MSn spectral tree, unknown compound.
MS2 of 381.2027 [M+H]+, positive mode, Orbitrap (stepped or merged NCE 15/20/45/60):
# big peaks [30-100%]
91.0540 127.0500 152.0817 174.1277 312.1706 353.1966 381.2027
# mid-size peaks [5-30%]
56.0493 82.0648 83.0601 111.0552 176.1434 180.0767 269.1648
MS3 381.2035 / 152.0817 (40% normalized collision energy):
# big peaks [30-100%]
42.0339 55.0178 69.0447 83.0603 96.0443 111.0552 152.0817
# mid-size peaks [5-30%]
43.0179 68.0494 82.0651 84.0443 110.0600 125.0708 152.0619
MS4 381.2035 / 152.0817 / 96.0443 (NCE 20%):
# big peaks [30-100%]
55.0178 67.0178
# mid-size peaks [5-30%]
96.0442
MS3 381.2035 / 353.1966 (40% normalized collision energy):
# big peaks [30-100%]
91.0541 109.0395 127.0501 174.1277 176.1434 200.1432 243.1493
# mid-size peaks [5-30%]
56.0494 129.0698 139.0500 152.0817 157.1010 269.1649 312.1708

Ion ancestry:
C20H25N6O2+, minus N2 gives C20H25N4O2+
Q: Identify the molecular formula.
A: C20H24N6O2
Q: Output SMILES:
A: Cc1nnc(Cn2nnc(C(=O)N3CCC(Cc4ccccc4)CC3)c2C)o1
